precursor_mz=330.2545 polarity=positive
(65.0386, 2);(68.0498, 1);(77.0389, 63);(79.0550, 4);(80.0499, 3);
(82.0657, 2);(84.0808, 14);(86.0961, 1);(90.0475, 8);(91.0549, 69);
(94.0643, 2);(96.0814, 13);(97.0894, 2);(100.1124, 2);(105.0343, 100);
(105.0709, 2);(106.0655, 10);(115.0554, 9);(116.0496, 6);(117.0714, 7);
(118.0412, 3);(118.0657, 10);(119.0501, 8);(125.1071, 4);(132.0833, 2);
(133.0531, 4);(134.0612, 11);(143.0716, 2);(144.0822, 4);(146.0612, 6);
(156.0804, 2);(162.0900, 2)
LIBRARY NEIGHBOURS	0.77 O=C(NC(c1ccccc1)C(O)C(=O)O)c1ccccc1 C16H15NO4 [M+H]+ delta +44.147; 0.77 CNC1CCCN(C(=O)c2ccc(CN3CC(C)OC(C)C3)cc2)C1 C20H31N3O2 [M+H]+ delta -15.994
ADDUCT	[M+H]+
FORMULA	C20H31N3O
PRECURSOR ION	C20H32N3O+
DIAGNOSTIC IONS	105.0343 = benzoyl; 91.0549 = benzyl/tropylium; 84.0808 = tetrahydropyridinium (piperidine type); 77.0389 = phenyl
GROUPS	amide; secondary amine; tertiary amine; benzene ring; piperidine; pyrrolidine
SMILES	CCCN(CC)Cc1ccc(C(=O)N2CCCC3CNCC32)cc1
INSTRUMENT	Bruker timsTOF Pro 2
COLLISION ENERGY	60 eV
CCS	193.3
